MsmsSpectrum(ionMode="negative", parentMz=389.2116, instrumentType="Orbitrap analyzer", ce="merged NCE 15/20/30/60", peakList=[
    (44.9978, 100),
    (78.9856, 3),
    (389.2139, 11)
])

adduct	[M+HCOO]-
neutral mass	344.2134
candidate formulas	C17H32N2O3S (+0.1 ppm), C15H26F2N6O (-0.6 ppm), C20H28F4 (+2.0 ppm), C12H27F3N6O2 (-4.0 ppm), C10H29FN8O2S (+4.6 ppm); 11 CHNOPSFCl formulas within 5 ppm
formula	C17H32N2O3S
smiles	CC1CCCCC1CCNC(=O)NC1CCCC(S(C)(=O)=O)C1
